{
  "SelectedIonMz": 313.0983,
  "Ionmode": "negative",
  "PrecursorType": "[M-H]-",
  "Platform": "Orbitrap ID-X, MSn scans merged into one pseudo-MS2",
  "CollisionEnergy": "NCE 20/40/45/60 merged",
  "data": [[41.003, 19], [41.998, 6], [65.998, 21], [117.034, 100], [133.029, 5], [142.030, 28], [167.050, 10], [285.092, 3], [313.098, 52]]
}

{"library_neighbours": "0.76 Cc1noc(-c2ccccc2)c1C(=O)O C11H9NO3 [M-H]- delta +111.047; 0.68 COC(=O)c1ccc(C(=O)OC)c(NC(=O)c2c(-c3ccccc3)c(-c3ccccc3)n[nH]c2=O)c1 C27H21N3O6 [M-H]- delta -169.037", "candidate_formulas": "C20H14N2O2 (+0.2 ppm), C14H19ClF4O (-1.5 ppm), C13H14N8S (-2.0 ppm); 27 CHNOPSFCl formulas within 5 ppm", "formula": "C20H14N2O2", "fragments": "142.030 C9H4NO-; 117.034 C8H5O-; 41.998 CNO-", "groups": "amide; benzene ring; furan", "smiles": "O=C(NN=Cc1cccc2ccccc12)c1cc2ccccc2o1"}
